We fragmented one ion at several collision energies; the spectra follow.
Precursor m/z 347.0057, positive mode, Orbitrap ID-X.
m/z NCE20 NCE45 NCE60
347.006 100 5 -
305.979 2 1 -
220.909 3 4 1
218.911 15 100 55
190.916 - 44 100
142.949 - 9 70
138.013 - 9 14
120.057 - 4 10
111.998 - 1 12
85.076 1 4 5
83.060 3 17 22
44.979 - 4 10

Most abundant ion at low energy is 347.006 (C12H16BrN2O3S+); at high energy it is 190.916 (C5H4BrOS+).
{"adduct": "[M+H]+", "formula": "C12H15BrN2O3S", "smiles": "CCOc1ccc(Br)cc1S(=O)(=O)N1CCN=C1C", "name": "1-[(5-bromo-2-ethoxyphenyl)sulfonyl]-2-methyl-4,5-dihydro-1H-imidazole"}
